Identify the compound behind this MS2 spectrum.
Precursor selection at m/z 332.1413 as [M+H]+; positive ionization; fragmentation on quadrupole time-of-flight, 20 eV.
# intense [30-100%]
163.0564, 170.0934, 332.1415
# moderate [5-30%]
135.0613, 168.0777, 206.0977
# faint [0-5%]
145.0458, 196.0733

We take [M+H]+, so the intact neutral weighs 332.1413 - 1.0073 = 331.1340 Da.
Within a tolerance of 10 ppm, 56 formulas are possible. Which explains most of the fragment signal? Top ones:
C10H18FN9OS +0.4 ppm, 100%
C14H19F2N3O4 -1.0 ppm, 100%
C8H20F2N7O3P +2.1 ppm, 100%
C17H18FN3O3 +2.4 ppm, 100%
C10H15F2N9O2 +7.1 ppm, 100%
The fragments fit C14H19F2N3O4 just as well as C17H18FN3O3, but the true formula is C17H18FN3O3 (+2.4 ppm, RDBE 10).
Proposed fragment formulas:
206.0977 C12H13FNO+, loss of C5H6N2O2
163.0564 C10H8FO+, loss of C7H11N3O2
145.0458 C10H6F+, loss of C7H13N3O3
135.0613 C9H8F+, loss of C8H11N3O3
Pieces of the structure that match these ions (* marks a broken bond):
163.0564 *C(=O)C1CC1c1ccccc1F
135.0613 *C1CC1c1ccccc1F
Answer: 4-[2-(2-fluorophenyl)cyclopropanecarbonyl]-2-(5-methyl-1,3,4-oxadiazol-2-yl)morpholine; C17H18FN3O3; Cc1nnc(C2CN(C(=O)C3CC3c3ccccc3F)CCO2)o1
